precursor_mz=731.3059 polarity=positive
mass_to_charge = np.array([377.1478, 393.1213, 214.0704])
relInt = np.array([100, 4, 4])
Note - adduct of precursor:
[2M+Na]+
Molecular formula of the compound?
C20H22N2O4
Which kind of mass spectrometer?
Bruker timsTOF Pro 2
Collision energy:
40 eV
Collision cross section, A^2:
273.9
